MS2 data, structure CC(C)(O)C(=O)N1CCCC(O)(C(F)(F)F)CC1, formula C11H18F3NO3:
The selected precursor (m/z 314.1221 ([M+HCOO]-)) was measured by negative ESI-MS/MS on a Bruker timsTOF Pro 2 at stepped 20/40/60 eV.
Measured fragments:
198.113:1.00 <C10H16NO3->
268.116:0.78 <C11H17F3NO3->
112.076:0.09 <C6H10NO->
102.055:0.03 <C4H8NO2->
68.996:0.03 <CF3->
CCS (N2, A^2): 169.4
